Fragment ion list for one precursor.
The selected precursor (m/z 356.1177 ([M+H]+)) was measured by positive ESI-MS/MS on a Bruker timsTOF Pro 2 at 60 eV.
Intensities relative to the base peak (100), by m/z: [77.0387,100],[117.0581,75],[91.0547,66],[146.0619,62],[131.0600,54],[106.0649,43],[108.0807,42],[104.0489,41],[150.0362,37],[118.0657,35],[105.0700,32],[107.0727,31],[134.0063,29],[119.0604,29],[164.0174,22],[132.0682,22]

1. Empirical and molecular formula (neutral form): C17H17N5O2S
2. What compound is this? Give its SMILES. Cc1ccc(NC(=O)CS(=O)Cc2nnnn2-c2ccccc2)cc1
